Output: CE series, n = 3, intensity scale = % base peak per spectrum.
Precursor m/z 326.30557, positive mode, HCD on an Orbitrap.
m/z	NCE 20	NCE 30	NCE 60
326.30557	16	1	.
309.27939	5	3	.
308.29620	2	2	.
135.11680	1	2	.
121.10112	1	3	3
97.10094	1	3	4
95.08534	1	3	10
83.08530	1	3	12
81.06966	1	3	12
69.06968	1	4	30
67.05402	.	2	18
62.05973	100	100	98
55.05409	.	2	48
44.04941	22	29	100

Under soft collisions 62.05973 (C2H8NO+) leads; under hard collisions 44.04941 (C2H6N+) leads.
Question: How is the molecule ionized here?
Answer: [M+H]+
Question: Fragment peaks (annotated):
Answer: 95.08534 C7H11+, 83.08530 C6H11+, 81.06966 C6H9+, 69.06968 C5H9+, 67.05402 C5H7+, 62.05973 C2H8NO+, 55.05409 C4H7+, 44.04941 C2H6N+
Question: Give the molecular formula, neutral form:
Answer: C20H39NO2
Question: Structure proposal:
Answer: CCCCCCCCC=CCCCCCCCC(=O)NCCO
Question: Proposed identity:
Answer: n-oleoylethanolamine
